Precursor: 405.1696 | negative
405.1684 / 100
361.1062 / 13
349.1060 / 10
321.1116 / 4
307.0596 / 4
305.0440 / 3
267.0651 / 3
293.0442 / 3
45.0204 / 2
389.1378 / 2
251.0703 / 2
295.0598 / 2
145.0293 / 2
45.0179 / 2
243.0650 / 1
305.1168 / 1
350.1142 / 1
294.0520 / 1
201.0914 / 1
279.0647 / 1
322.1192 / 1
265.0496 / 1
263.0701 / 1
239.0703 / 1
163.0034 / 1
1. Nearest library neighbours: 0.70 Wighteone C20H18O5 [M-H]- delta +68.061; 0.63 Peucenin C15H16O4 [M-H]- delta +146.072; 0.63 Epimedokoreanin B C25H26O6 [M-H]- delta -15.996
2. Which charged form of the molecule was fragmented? [M-H]-
3. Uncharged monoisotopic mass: 406.1780
4. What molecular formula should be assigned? C25H26O5
5. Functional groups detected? phenol, benzene ring, prenyl
6. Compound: isolupalbigenin
7. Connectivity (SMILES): CC(C)=CCc1cc(-c2coc3c(CC=C(C)C)c(O)cc(O)c3c2=O)ccc1O
8. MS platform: Orbitrap ID-X
9. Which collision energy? stepped or merged NCE 20/60
